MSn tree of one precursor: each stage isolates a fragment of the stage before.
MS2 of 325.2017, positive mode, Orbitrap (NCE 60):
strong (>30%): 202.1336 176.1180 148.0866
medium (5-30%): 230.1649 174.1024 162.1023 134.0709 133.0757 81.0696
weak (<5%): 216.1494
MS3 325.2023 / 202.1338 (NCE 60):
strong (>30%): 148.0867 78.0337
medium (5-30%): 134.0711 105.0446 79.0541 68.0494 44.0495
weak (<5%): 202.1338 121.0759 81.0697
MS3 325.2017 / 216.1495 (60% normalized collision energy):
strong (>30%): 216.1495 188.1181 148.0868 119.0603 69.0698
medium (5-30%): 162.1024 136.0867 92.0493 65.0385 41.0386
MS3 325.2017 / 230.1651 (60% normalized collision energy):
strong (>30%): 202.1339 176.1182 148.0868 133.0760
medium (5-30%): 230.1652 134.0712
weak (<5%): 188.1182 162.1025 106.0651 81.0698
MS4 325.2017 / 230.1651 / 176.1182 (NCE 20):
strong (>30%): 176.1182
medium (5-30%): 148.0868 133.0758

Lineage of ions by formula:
C19H25N4O+, minus C7H9NO gives C12H16N3+
C19H25N4O+, minus C6H7NO gives C13H18N3+
C19H25N4O+, minus C5H5NO gives C14H20N3+, minus C4H6 gives C10H14N3+
1. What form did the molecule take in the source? [M+H]+
2. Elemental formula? C19H24N4O
3. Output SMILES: c1cnccc1OCC1CCCN(c2cc(C3CCC3)ncn2)C1
